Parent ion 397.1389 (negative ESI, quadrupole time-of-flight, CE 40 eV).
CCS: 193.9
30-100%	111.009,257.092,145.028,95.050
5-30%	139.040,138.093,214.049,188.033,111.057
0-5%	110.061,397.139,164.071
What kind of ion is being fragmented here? [M-H]-
Neutral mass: 398.1453
Elemental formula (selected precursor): C19H20F3N2O4-
Key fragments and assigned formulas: 257.092 C12H12F3N2O-; 145.028 C7H4F3-; 111.009 C5H3O3-
Identify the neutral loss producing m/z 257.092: C7H8O3
What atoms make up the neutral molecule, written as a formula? C19H21F3N2O4
Unsaturation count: 9
Putative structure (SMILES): O=C(CC1(C(=O)O)CCC1)N1CCN(C(=O)c2ccc(C(F)(F)F)cc2)CC1
